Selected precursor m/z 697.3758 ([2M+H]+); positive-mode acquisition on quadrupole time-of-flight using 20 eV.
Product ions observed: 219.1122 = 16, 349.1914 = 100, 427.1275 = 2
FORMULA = C22H24N2O2
FRAGMENTS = 349.1914 C22H25N2O2+, 219.1122 C12H15N2O2+
RDBE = 12
SMILES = C1CCC(N(C)C(=O)c2ccc3c(c2)CCN3C(C)=O)c2ccccc21
